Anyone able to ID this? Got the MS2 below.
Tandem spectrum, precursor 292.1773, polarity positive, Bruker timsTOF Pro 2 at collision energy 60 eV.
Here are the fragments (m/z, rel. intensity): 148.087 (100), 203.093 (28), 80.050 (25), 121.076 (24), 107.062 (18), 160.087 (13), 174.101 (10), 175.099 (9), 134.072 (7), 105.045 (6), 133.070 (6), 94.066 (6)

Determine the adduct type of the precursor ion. [M+H]+. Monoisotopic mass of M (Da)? 291.1695. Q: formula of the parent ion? C14H22N5O2+. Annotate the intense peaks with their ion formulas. 203.093 C10H11N4O+, 148.087 C8H10N3+, 80.050 C5H6N+. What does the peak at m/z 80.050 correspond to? C5H6N+. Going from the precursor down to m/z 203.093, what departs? C4H11NO. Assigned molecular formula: C14H21N5O2. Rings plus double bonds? 7. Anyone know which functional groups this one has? methoxy; tertiary amine; carbamate; piperazine; pyrimidine. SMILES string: COC(=O)N1CCc2nc(N3CCN(C)CC3)ncc2C1.
